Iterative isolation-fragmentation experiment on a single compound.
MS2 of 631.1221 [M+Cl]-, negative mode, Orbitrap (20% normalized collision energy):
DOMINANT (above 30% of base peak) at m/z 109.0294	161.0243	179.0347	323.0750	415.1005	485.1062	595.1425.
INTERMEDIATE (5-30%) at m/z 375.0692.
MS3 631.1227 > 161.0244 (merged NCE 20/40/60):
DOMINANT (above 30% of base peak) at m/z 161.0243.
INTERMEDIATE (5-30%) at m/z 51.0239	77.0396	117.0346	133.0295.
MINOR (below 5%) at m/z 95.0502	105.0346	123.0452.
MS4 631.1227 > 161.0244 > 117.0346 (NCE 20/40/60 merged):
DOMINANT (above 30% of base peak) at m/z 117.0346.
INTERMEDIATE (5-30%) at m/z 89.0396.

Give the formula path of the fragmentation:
C30H28ClO13- -(C21H23ClO10)-> C9H5O3- -(CO2)-> C8H5O-
{"formula": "C30H28O13", "smiles": "O=C1C=CC(O)(C=CC(=O)OCC2OC(Oc3ccc(O)cc3)C(O)C(OC(=O)C=CC3(O)C=CC(=O)C=C3)C2O)C=C1"}
